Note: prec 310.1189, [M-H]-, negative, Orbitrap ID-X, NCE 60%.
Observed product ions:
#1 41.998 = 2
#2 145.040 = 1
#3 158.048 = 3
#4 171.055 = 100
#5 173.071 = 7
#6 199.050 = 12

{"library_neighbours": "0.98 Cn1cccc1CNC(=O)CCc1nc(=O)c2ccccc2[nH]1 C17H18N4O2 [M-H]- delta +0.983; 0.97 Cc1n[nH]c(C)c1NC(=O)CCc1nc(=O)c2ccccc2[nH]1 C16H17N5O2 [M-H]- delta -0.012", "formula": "C17H17N3O3", "smiles": "O=C(CCc1nc(=O)c2ccccc2[nH]1)NCCc1ccco1"}
